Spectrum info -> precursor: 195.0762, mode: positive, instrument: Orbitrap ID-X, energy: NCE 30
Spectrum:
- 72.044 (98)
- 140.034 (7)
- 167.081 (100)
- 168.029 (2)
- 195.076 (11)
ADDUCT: [M+H]+
NEUTRAL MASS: 194.0691
PRECURSOR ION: C9H11N2O3+
NEUTRAL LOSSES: CO (carbon monoxide) to 167.081
FORMULA: C9H10N2O3
SMILES: CN(C)C(=O)c1ccc(C(=O)O)nc1
